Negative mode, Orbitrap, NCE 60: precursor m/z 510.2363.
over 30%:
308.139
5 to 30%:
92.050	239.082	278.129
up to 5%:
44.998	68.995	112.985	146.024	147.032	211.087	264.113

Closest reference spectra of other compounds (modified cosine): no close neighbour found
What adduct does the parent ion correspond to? [M+HCOO]-
Mass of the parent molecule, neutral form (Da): 465.2376
Which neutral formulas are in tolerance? C25H37ClFN3S (0.0 ppm), C18H36F4N3O4P (+0.3 ppm), C25H31N5O4 (+1.1 ppm), C24H42Cl2FNS (-3.9 ppm); 67 CHNOPSFCl formulas within 5 ppm
Based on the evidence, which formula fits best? C25H31N5O4
What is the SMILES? O=C(NCCN1CCOCC1)Nc1ccc(C(=O)C=Cc2cccc(N3CCOCC3)n2)cc1
